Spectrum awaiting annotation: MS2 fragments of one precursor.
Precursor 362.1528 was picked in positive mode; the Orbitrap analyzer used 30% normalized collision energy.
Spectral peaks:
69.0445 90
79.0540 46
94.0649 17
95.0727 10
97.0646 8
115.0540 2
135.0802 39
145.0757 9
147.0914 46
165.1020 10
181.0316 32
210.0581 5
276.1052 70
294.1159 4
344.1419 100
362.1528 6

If [M+H]+ is correct, the neutral compound is 362.1528 - 1.0073 = 361.1455 Da.
formula_candidates=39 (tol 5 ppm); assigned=C18H23N3O3S; error=-1.4 ppm; rdbe=9
MS2 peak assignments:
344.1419 C18H22N3O2S+, loss of water (H2O)
276.1052 C15H18NO2S+, loss of C3H6N2O
147.0914 C9H11N2+, loss of C9H13NO3S
79.0540 C6H7+, loss of C12H17N3O3S
69.0445 C3H5N2+, loss of C15H19NO3S
Formula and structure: C18H23N3O3S; O=S(=O)(NC1CC(Cn2cccn2)CC1O)c1cccc(C2CC2)c1
